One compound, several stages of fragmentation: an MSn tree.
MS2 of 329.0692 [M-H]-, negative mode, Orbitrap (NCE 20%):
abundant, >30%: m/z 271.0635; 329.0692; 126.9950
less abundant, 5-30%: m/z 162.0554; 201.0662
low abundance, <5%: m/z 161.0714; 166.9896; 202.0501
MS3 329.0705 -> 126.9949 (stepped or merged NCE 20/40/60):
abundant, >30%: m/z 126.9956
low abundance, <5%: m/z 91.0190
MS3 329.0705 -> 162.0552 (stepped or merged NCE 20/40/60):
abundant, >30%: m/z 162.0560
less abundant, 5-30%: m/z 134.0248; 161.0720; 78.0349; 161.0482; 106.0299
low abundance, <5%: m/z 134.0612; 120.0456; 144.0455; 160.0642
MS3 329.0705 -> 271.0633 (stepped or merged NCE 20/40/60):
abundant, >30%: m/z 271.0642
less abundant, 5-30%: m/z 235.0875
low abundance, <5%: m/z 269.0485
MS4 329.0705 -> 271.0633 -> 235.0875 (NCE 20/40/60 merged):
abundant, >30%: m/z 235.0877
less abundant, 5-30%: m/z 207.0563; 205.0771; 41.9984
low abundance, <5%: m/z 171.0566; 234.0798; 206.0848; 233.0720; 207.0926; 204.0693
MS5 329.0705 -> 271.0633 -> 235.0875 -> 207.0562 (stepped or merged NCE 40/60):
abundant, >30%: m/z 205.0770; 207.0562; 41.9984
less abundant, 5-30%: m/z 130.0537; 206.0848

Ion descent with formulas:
C17H14ClN2O3- -(C11H10N2O2)-> C6H4ClO-
C17H14ClN2O3- -(C8H6ClNO)-> C9H8NO2-
C17H14ClN2O3- -(C2H2O2)-> C15H12ClN2O- -(ClH)-> C15H11N2O- -(C2H4)-> C13H7N2O-
Q: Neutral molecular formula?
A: C17H15ClN2O3
Q: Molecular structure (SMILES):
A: C1CC(=O)Nc2ccc(NC(=O)COc3ccc(Cl)cc3)cc21
Q: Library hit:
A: 2-(4-chlorophenoxy)-N-(2-oxo-1,2,3,4-tetrahydroquinolin-6-yl)acetamide
